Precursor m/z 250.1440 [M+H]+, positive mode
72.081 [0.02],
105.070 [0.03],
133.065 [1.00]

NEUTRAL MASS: 249.1365
FORMULA: C14H19NO3
NAME: 2-[1-(4-ethylphenyl)-N-methylformamido]butanoic acid
SMILES: OC(=O)C(CC)N(C)C(=O)c1ccc(CC)cc1
INSTRUMENT: Bruker timsTOF Pro 2
COLLISION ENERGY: 20 eV
CCS: 156.5
